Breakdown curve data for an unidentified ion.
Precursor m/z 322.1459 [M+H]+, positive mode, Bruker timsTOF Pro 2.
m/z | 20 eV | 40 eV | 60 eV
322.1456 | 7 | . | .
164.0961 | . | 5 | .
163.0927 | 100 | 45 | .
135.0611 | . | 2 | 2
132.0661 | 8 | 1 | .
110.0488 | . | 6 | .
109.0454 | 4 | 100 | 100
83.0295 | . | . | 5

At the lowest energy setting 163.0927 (C11H12F+) is the base peak; at the highest, 109.0454 (C7H6F+) is.
formula: C17H20FNO4
smiles: O=C(O)C1CN(C(=O)C2(c3cccc(F)c3)CCCC2)CCO1
